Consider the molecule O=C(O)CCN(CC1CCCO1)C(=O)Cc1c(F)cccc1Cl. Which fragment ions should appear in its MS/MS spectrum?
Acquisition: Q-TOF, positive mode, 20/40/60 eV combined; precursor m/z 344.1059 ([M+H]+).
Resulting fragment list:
[70.065, 13] [85.065, 14]
[90.055, 3] [96.081, 8]
[107.030, 5] [108.037, 4]
[111.081, 5] [114.092, 60]
[143.006, 100] [156.102, 9]
[174.113, 51] [242.038, 4]
[326.096, 11] [344.107, 74]
